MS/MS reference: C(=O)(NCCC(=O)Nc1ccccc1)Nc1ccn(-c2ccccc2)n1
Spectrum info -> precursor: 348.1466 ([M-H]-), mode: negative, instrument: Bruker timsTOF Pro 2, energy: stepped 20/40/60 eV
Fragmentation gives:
163.088 100
92.051 41
189.068 14
146.061 7
134.060 4
158.071 3
Ion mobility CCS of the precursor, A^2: 185.7
